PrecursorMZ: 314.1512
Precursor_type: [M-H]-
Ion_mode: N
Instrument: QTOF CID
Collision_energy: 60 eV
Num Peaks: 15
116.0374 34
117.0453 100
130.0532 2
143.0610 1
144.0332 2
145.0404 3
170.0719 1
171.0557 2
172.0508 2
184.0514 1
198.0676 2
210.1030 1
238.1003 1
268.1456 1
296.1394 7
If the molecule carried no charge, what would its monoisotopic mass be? 315.1583
Deduce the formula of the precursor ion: C17H20N3O3-
Propose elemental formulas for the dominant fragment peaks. 296.1394 C17H18N3O2-, 145.0404 C8H5N2O-, 117.0453 C7H5N2-
Give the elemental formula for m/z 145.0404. C8H5N2O-
Neutral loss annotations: H2O (water) to 296.1394
Based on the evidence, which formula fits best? C17H21N3O3
What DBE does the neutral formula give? 9
Functional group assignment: amide, alcohol, pyridine, piperidine
Please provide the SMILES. C1CC2(CCO1)CC(O)CN(C(=O)c1cc3cccnc3[nH]1)C2
Give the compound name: 2-{1H-pyrrolo[2,3-b]pyridine-2-carbonyl}-9-oxa-2-azaspiro[5.5]undecan-4-ol
